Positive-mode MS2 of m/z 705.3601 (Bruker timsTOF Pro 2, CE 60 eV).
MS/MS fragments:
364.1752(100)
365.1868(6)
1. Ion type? [2M+Na]+
2. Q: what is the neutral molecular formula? C18H23N5O2
3. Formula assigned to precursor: C36H46N10NaO4+
